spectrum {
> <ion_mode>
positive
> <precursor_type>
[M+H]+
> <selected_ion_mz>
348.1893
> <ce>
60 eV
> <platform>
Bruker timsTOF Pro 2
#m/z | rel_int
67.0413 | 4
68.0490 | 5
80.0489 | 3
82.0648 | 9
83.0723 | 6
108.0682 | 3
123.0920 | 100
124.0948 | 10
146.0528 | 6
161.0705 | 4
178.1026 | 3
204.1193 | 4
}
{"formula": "C19H23F2N3O", "smiles": "c1(F)cc(C)cc(C2(F)CCN(C(=O)C(C)c3c(C)n[nH]c3C)C2)c1", "name": "2-(3,5-dimethyl-1H-pyrazol-4-yl)-1-[3-fluoro-3-(3-fluoro-5-methylphenyl)pyrrolidin-1-yl]propan-1-one"}
